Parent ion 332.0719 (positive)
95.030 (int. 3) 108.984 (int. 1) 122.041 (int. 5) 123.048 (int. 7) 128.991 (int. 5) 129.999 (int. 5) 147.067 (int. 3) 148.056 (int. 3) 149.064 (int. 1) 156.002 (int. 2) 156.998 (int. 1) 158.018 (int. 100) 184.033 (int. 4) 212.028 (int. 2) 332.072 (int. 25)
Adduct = [M+H]+
Neutral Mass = 331.0636
Candidate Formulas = C11H13N3O9 (-1.7 ppm), C14H16Cl2FN3O (-2.5 ppm), C15H11ClFN5O (+3.0 ppm); 80 CHNOPSFCl formulas within 10 ppm
Formula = C15H11ClFN5O
Smiles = N#Cc1cnc(NC2CCN(c3ccc(F)c(Cl)c3)C2=O)cn1
Instrument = Bruker timsTOF Pro 2
Collision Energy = stepped 20/40/60 eV
Ccs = 181.1
